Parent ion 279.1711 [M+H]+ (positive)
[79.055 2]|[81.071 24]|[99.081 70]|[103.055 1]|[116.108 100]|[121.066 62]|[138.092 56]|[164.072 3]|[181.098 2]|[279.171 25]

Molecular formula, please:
C15H22N2O3
Molecular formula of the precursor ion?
C15H23N2O3+
Precursor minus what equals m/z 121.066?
C7H14N2O2
Identify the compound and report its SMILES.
C(=O)(NCCc1ccccc1O)NC1CCCOCC1
MS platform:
Bruker timsTOF Pro 2
Which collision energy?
20 eV
CCS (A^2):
162.3
